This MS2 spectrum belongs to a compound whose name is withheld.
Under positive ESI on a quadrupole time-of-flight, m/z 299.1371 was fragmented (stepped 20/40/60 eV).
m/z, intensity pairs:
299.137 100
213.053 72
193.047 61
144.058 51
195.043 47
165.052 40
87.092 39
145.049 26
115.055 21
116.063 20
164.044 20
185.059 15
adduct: [M+H]+
formula: C15H17F3N2O
smiles: NC1CCN(C(=O)C2CC2c2cccc(C(F)(F)F)c2)C1
